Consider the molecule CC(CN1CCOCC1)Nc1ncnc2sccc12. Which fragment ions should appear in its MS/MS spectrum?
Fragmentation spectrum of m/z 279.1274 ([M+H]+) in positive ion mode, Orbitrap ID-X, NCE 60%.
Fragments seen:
- m/z 42.034 | rel_int 36 | assignment C2H4N+
- m/z 56.049 | rel_int 24 | assignment C3H6N+
- m/z 58.065 | rel_int 213 | assignment C3H8N+
- m/z 84.080 | rel_int 30 | assignment C5H10N+
- m/z 110.006 | rel_int 31
- m/z 128.107 | rel_int 125 | assignment C7H14NO+
- m/z 135.001 | rel_int 168 | assignment C6H3N2S+
- m/z 151.019 | rel_int 64 | assignment C6H5N3S+
- m/z 151.032 | rel_int 185
- m/z 152.027 | rel_int 129 | assignment C6H6N3S+
- m/z 176.028 | rel_int 62 | assignment C8H6N3S+
- m/z 192.059 | rel_int 999 | assignment C9H10N3S+
